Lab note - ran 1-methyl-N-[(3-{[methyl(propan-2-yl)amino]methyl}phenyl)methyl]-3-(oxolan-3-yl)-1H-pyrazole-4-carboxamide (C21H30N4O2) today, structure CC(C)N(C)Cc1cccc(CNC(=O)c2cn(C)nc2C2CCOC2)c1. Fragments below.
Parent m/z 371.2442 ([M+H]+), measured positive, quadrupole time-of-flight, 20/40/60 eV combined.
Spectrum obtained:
77.040 / 4%
79.056 / 4%
103.055 / 3%
105.071 / 48%
121.077 / 4%
133.077 / 4%
149.072 / 14%
151.088 / 5%
177.067 / 12%
179.083 / 5%
298.156 / 8%
371.245 / 100%
